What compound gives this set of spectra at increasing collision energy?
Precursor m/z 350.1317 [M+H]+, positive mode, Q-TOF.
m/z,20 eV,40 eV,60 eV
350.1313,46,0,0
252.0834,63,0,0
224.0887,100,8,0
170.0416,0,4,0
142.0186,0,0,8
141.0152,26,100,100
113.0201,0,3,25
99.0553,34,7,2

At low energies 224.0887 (C12H12F2NO+) dominates the spectrum; 141.0152 (C7H3F2O+) does so at high energies.
fragments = 252.0834 C13H12F2NO2+, 224.0887 C12H12F2NO+, 141.0152 C7H3F2O+, 113.0201 C6H3F2+, 99.0553 C4H7N2O+
formula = C17H17F2N3O3
smiles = Cc1cc(NC(=O)C2CCN(C(=O)c3c(F)cccc3F)CC2)no1
